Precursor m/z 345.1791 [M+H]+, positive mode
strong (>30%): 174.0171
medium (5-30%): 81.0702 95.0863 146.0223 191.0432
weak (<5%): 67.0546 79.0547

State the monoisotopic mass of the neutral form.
344.1712
Which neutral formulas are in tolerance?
C17H23F3N2O2 (+1.9 ppm), C19H24N2O4 (-5.2 ppm), C11H26ClFN6O3 (-6.0 ppm), C12H30ClN4O3P (-7.5 ppm), C16H29N2O2PS (+9.0 ppm); 51 CHNOPSFCl formulas within 10 ppm
Molecular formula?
C17H23F3N2O2
Tentative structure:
FC(F)(F)c1ccc(C(=O)NCC(CO)CC2CCCCC2)cn1
Instrument:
Bruker timsTOF Pro 2
CE:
40 eV
CCS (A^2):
188.1
